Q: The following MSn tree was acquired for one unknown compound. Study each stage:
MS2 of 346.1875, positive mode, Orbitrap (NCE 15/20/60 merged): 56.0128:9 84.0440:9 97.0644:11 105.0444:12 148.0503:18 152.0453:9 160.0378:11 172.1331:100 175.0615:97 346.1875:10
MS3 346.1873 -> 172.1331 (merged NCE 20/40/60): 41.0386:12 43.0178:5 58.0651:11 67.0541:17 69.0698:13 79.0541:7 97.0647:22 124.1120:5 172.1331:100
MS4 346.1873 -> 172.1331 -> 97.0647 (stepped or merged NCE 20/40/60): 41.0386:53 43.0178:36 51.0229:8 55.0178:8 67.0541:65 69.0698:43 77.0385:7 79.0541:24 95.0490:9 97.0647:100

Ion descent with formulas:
C17H24N5O3+ -(C8H6N4O)-> C9H18NO2+ -(C3H9NO)-> C6H9O+
{"adduct": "[M+H]+", "formula": "C17H23N5O3", "smiles": "Cc1cc2nccc(NC(=O)N3CC(C)OC4(CCOCC4)C3)n2n1"}
